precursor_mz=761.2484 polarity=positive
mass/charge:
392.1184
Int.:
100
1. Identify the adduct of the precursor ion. [2M+Na]+
2. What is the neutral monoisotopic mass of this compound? 369.1289
3. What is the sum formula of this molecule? C20H17F2N3O2
4. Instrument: Bruker timsTOF Pro 2
5. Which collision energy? 40 eV
6. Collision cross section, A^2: 262.1
